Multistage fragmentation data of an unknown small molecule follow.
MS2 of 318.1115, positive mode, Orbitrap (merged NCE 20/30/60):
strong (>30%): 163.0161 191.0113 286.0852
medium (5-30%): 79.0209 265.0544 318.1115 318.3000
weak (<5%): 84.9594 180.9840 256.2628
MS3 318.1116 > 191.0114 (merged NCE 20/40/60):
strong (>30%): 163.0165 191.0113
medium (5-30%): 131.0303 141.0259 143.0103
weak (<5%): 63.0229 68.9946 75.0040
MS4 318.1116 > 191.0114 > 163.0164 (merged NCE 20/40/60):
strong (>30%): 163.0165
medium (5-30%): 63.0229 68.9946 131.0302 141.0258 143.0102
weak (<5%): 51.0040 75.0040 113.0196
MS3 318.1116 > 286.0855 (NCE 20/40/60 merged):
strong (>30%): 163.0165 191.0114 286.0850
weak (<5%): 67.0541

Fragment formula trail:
C15H16F4NO2+ -(C7H13NO)-> C8H3F4O+ -(CO)-> C7H3F4+
C15H16F4NO2+ -(CH4O)-> C14H12F4NO+
- Ion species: [M+H-H2O]+
- Neutral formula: C15H17F4NO3
- Structure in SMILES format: COCC1(O)CCN(C(=O)c2cc(C(F)(F)F)ccc2F)CC1
